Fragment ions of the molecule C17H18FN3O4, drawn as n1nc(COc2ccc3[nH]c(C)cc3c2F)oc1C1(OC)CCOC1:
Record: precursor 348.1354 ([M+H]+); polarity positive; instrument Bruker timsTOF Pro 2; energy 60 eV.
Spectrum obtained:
97.0293/0.18
109.0457/0.17
116.0502/0.06
126.0337/0.08
130.0658/0.07
135.0485/0.24
136.0564/0.35
146.0406/0.18
148.0565/0.22
150.0715/0.10
161.0641/0.06
164.0515/1.00
173.0519/0.12
175.0665/0.09
177.0590/0.07
178.0671/0.17
CCS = 180.1
